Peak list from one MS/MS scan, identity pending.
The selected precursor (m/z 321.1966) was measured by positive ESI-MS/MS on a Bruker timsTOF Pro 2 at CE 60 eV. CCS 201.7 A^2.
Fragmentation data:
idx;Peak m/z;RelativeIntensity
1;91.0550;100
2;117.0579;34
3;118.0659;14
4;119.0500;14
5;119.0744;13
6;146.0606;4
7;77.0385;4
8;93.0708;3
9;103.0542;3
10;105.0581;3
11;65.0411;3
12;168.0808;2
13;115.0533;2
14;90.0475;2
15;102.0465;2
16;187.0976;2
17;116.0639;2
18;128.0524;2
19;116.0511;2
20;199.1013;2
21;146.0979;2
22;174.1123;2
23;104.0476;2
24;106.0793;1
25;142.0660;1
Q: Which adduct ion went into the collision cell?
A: [M+H]+
Q: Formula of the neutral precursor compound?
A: C21H24N2O
Q: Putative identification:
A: 5-(4-benzylpiperidine-1-carbonyl)-2,3-dihydro-1H-isoindole
Q: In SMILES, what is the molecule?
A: O=C(c1ccc2c(c1)CNC2)N1CCC(Cc2ccccc2)CC1
